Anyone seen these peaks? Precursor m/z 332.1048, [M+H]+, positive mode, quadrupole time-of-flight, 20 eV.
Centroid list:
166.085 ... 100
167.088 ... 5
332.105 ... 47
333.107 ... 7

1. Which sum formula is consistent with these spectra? C14H16F3N3OS
2. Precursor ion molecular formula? C14H17F3N3OS+
3. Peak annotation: 166.085 C7H11F3N+
4. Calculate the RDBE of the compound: 7
5. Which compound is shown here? N-(3-cyanothiophen-2-yl)-3-[3-(trifluoromethyl)piperidin-1-yl]propanamide
6. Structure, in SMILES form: N#Cc1ccsc1NC(=O)CCN1CCCC(C(F)(F)F)C1
